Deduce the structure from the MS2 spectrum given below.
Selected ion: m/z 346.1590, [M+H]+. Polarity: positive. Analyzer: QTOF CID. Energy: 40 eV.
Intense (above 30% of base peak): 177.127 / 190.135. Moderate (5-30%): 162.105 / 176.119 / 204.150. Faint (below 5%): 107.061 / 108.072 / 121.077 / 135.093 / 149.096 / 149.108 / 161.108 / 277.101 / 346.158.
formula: C18H23N3O2S
smiles: CC(C)c1ncc2c(n1)CN(CCS(=O)(=O)c1ccccc1)CC2
